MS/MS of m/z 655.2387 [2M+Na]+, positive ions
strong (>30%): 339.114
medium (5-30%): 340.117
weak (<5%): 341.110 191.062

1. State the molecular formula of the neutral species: C17H20N2O2S
2. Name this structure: (2S)-2-hydroxy-3-phenyl-1-[2-(1,3-thiazol-2-yl)piperidin-1-yl]propan-1-one
3. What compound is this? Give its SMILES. O=C(C(O)Cc1ccccc1)N1CCCCC1c1nccs1
4. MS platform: Bruker timsTOF Pro 2
5. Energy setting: 20/40/60 eV combined
6. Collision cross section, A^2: 245.7
